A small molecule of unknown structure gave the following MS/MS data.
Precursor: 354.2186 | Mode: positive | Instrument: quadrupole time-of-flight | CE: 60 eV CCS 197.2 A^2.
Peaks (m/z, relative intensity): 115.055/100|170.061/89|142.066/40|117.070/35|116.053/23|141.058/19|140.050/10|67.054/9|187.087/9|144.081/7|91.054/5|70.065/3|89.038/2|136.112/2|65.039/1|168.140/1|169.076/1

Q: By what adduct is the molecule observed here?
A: [M+H]+
Q: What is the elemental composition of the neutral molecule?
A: C21H27N3O2
Q: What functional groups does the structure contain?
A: amide; methoxy; tertiary amine; nitrile; benzene ring; pyrrolidine
Q: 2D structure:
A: COC1CCN(C2CCCC2NC(=O)c2ccc(C3(C#N)CC3)cc2)C1
